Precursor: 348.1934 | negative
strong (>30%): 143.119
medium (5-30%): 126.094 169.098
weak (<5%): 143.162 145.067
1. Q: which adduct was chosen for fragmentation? [M+HCOO]-
2. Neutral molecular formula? C17H25N3O2
3. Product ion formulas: 169.098 C8H13N2O2-, 143.119 C7H15N2O-, 126.094 C7H12NO-
4. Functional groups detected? amide, urea, benzene ring
5. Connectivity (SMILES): CCC(C)NC(=O)C(C)NC(=O)NC1CC1c1ccccc1
6. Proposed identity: N-(butan-2-yl)-2-{[(2-phenylcyclopropyl)carbamoyl]amino}propanamide
7. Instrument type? Bruker timsTOF Pro 2
8. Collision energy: 60 eV
9. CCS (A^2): 189.7
